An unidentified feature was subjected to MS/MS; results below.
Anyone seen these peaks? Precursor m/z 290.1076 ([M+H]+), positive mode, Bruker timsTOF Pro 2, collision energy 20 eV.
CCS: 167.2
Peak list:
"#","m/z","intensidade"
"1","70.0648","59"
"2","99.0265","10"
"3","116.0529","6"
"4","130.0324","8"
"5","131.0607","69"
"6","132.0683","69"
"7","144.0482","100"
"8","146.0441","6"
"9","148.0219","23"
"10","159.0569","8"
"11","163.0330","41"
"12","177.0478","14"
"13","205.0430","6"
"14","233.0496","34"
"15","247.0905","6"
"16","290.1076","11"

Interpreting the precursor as [M+H]+ gives M = 290.1076 - 1.0073, i.e. 289.1003 Da.
Searched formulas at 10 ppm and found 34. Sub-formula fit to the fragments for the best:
C7H14F3N5O4 +1.9 ppm, 95%
C10H16FN5O2S -1.9 ppm, 91%
C13H15N5OS +2.0 ppm, 99%
C11H20N3O2PS -3.7 ppm, 98%
Looks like C13H15N5OS is the answer: fragments fit, +2.0 ppm, RDBE 9.
The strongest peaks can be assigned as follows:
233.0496 C10H9N4OS+, loss of C3H7N
144.0482 C6H10NOS+, loss of C7H6N4
130.0324 C5H8NOS+, loss of C8H8N4
116.0529 C5H10NS+, loss of C8H6N4O
70.0648 C4H8N+, loss of C9H8N4OS
Hence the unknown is O=C(CSCc1nnnn1-c1ccccc1)NC1CC1, corresponding to C13H15N5OS.
